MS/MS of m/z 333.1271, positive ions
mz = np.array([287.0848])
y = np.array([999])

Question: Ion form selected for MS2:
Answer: [M+H]+
Question: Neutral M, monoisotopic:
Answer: 332.1195
Question: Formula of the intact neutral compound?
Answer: C17H20N2O3S
Question: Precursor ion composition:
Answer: C17H21N2O3S+
Question: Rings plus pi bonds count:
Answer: 9
Question: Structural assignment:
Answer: CCOC(=O)c1c(-c2ccc(OC)cc2)csc1N=CN(C)C
Question: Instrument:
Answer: Orbitrap ID-X
Question: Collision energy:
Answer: 20% (normalized)
